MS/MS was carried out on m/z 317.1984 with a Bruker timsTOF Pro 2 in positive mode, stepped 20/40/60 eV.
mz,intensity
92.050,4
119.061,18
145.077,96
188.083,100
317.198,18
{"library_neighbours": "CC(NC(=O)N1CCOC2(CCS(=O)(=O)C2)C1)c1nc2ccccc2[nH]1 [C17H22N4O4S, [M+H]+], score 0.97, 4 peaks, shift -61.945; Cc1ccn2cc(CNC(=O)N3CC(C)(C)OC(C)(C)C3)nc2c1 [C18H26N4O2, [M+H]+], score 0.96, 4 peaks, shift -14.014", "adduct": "[M+H]+", "candidate_formulas": "C16H29ClN2O2 (-2.0 ppm), C9H26ClFN8O (+2.9 ppm), C17H24N4O2 (+3.8 ppm), C12H25ClN8 (+6.5 ppm), C16H28O6 (+8.0 ppm); 19 CHNOPSFCl formulas within 10 ppm", "formula": "C17H24N4O2", "rdbe": "8", "name": "2,2,6-trimethyl-N-({6-methylimidazo[1,2-a]pyridin-2-yl}methyl)morpholine-4-carboxamide", "smiles": "Cc1ccc2nc(CNC(=O)N3CC(C)OC(C)(C)C3)cn2c1"}
